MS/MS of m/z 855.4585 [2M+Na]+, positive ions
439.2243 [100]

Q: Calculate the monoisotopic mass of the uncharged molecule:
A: 416.2336
Q: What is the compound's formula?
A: C21H29FN6O2
Q: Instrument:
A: Bruker timsTOF Pro 2
Q: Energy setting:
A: 20 eV
Q: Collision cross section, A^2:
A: 286.5
